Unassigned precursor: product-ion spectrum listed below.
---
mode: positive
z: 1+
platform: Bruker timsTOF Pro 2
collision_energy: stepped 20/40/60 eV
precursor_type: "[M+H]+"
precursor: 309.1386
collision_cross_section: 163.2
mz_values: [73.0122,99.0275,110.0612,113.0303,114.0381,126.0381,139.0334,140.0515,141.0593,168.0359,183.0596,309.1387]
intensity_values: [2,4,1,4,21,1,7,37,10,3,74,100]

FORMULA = C14H20N4O2S
GROUPS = urea; thiazole
SMILES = Cc1nc(C)c(C(C)NC(=O)NCc2c(C)noc2C)s1
